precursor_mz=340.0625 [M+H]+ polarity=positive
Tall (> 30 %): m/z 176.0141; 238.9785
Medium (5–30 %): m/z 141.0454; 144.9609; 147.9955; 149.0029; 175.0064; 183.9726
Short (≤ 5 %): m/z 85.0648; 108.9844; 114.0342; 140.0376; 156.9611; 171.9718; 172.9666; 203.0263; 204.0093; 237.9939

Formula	C15H15Cl2N3O2
Fragments	238.9785 C10H5Cl2N2O+, 175.0064 C9H4ClN2+, 144.9609 C6H3Cl2+, 141.0454 C9H5N2+, 140.0376 C9H4N2+
Smiles	CC1(NC(=O)c2ccn(-c3ccc(Cl)c(Cl)c3)n2)CCOC1
Instrument	Bruker timsTOF Pro 2
Collision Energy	60 eV
Ccs	179.8
